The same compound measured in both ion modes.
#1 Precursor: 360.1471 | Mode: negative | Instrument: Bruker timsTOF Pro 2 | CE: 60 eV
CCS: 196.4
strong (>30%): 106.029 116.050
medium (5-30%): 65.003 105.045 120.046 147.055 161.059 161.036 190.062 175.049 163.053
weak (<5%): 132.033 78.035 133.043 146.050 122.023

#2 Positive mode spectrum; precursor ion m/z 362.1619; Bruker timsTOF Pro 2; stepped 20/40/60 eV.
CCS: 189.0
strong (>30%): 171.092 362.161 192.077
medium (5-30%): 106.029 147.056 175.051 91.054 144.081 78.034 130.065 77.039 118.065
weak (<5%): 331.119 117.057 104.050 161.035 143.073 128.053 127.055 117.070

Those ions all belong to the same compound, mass 361.1544 from 360.1471 as [M-H]-; 361.1546 from 362.1619 as [M+H]+.
Formula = C20H19N5O2
Fragments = from the [M-H]- precursor, 190.062 C9H8N3O2-, 163.053 C8H7N2O2-, 161.036 C8H5N2O2-, 147.055 C8H7N2O-, 105.045 C6H5N2-
Smiles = c1(-n2ccc(CCNC(=O)c3cc(C)nc4onc(C)c34)n2)ccccc1
